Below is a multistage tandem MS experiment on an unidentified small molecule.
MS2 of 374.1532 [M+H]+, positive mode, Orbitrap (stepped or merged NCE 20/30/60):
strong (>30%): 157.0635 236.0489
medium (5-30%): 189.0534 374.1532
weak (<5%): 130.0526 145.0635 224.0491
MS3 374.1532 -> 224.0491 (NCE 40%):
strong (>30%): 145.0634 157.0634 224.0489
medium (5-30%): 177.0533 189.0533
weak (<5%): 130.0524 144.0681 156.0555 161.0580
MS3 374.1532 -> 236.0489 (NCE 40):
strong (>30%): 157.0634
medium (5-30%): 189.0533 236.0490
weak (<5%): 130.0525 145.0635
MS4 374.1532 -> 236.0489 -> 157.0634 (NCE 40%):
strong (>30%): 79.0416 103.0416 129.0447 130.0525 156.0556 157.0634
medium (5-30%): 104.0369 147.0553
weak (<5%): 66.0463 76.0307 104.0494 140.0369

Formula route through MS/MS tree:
C19H24N3O3S+ -(C10H14O)-> C9H10N3O2S+
C19H24N3O3S+ -(C9H14O)-> C10H10N3O2S+ -(CH3O2S)-> C9H7N3+
1. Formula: C19H23N3O3S
2. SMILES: CS(=O)(=O)c1ccc2ncnc(N3CC4(CCOCC4)C3C3CC3)c2c1
3. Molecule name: 4-{1-cyclopropyl-7-oxa-2-azaspiro[3.5]nonan-2-yl}-6-methanesulfonylquinazoline
